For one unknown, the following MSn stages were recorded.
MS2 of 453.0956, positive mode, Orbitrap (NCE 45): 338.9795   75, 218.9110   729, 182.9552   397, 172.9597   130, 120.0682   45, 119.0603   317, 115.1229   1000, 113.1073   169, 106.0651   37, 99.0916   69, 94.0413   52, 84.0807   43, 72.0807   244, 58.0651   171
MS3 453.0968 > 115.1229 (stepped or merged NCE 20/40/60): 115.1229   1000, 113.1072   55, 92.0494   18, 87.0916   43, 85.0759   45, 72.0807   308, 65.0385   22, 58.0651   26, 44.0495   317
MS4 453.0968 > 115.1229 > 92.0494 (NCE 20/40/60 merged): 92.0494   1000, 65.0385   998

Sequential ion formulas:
C19H26BrN4O2S+ -(C13H11BrN2O2S)-> C6H15N2+ -(H9N)-> C6H6N+
1. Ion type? [M+H]+
2. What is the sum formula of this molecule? C19H25BrN4O2S
3. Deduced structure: CCN1CCN(C(CNS(=O)(=O)c2ccc(Br)cc2)c2cccnc2)CC1
